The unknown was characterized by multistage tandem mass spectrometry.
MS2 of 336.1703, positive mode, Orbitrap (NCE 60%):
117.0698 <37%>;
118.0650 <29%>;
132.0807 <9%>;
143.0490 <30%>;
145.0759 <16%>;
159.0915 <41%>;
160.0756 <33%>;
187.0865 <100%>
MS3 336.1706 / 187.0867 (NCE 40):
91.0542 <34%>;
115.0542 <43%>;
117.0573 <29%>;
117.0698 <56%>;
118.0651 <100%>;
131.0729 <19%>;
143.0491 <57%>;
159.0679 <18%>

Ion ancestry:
C20H22N3O2+, minus C9H11NO gives C11H11N2O+
By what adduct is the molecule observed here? [M+H]+. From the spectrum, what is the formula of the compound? C20H21N3O2. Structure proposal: Cc1ccc(-c2cc(=O)n(CC(=O)Nc3ccc(C)c(C)c3)[nH]2)cc1. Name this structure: N-(3,4-DIMETHYLPHENYL)-2-[3-(4-METHYLPHENYL)-5-OXO-2,5-DIHYDRO-1H-PYRAZOL-1-YL]ACETAMIDE.
